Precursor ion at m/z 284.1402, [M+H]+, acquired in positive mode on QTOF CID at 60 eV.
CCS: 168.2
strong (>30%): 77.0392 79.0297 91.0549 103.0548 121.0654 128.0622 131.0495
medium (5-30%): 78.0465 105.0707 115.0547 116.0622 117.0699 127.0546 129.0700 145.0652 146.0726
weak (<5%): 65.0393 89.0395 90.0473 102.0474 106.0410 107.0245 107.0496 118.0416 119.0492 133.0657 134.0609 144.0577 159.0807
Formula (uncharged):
C16H17N3O2
Candidate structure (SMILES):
COc1ccc(C2CCN(C(=O)c3cnccn3)C2)cc1
